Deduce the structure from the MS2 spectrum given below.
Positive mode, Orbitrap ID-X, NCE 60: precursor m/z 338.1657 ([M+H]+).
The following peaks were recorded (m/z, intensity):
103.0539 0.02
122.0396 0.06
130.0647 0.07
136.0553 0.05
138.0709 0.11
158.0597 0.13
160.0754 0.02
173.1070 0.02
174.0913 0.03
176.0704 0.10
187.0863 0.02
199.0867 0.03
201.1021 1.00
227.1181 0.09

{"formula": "C20H20FN3O", "smiles": "Cc1cc(N2CCN(c3ccc(F)cc3)CC2)nc2cc(O)ccc12"}
